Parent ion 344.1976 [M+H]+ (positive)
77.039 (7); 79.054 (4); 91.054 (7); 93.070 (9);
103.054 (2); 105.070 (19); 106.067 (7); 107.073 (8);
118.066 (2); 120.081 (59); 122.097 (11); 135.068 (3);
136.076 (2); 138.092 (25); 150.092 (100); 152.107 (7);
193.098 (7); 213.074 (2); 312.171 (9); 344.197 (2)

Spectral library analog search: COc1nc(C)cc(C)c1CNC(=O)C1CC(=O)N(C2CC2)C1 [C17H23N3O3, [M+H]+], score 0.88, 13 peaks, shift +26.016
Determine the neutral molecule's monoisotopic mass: 343.1896
Neutral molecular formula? C19H25N3O3
Assigned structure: COCc1ccccc1CNC(=O)NCc1c(C)cc(C)nc1OC
Which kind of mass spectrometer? Bruker timsTOF Pro 2
Which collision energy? 20/40/60 eV combined
Collision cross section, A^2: 178.1
